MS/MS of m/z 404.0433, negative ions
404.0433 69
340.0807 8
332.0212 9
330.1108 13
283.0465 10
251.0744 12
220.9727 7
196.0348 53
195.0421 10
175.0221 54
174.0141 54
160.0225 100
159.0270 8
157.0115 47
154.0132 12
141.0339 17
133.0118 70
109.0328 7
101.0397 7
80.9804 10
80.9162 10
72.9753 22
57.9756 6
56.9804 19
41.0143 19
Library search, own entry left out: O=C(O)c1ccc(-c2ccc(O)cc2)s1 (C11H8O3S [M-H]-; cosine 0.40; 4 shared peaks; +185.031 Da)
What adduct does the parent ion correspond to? [M-H]-
Formulas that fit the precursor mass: C19H16FNO4S2 (+0.2 ppm), C9H18Cl2F4N5O2P (-1.4 ppm), C16H15Cl2F6N (+4.9 ppm); 110 CHNOPSFCl formulas within 5 ppm
Which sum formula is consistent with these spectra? C19H16FNO4S2
Give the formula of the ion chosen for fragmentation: C19H15FNO4S2-
Annotated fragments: 220.9727 C10H5O2S2-; 175.0221 C10H7OS-; 174.0141 C10H6OS-; 159.0270 C10H7S-; 157.0115 C10H5S-
Report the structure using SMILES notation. CCOC(=O)c1scc(-c2ccccc2)c1S(=O)(=O)Nc1ccccc1F
Instrument: Orbitrap ID-X, MSn scans merged into one pseudo-MS2
Collision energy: NCE 20/40/45/60 merged
